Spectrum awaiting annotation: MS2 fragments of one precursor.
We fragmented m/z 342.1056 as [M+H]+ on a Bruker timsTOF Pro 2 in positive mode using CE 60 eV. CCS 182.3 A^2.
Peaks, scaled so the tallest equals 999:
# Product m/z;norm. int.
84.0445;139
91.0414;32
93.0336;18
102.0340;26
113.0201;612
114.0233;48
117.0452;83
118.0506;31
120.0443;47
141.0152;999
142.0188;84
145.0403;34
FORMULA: C18H13F2N3O2
SMILES: Cc1cc(=O)[nH]c(-c2cccc(NC(=O)c3ccc(F)c(F)c3)c2)n1
NAME: 3,4-difluoro-N-[3-(4-methyl-6-oxo-1,6-dihydropyrimidin-2-yl)phenyl]benzamide
